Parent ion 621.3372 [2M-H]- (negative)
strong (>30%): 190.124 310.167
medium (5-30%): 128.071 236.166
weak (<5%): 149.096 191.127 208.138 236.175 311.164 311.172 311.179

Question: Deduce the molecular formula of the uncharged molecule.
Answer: C16H25NO5
Question: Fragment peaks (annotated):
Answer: 310.167 C16H24NO5-, 236.166 C14H22NO2-, 190.124 C12H16NO-
Question: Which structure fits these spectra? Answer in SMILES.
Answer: C1CC(C2OCCC2C(=O)O)CCN1C(=O)C1CC1OCC
Question: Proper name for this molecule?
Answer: (2S)-2-[1-(2-ethoxycyclopropanecarbonyl)piperidin-4-yl]oxolane-3-carboxylic acid
Question: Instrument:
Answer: Bruker timsTOF Pro 2
Question: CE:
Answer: 60 eV
Question: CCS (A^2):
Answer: 247.0
